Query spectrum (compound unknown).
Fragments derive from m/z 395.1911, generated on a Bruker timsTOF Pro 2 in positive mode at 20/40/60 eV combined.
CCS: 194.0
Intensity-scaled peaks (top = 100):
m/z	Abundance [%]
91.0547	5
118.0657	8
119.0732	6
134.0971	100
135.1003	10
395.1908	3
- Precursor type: [M+H]+
- Formula: C22H26N4OS
- Compound: N-({4-[({[2-(dimethylamino)phenyl]methyl}(methyl)amino)methyl]-1,3-thiazol-2-yl}methyl)benzamide
- Can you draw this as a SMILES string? CN(Cc1csc(CNC(=O)c2ccccc2)n1)Cc1ccccc1N(C)C
